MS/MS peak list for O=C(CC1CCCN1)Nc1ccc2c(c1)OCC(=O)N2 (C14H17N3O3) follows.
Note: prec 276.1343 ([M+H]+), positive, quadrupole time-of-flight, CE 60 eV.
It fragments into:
m=68.050 i=30
m=70.066 i=999
m=78.034 i=25
m=80.050 i=171
m=92.049 i=46
m=94.066 i=93
m=95.061 i=123
m=96.045 i=38
m=107.062 i=150
m=108.045 i=369
m=109.053 i=202
m=120.045 i=71
m=123.055 i=31
m=135.056 i=92
m=137.072 i=71
m=148.040 i=26
m=165.067 i=104
